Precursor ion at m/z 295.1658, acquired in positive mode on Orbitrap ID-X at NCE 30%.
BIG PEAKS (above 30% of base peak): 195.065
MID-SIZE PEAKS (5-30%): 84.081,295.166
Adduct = [M+H]+
Neutral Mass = 294.1580
Formula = C15H22N2O4
Diagnostic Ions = 84.081 = tetrahydropyridinium (piperidine type)
Smiles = COc1cc(C(=O)NC2CCCNC2)cc(OC)c1OC
Name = troxipide
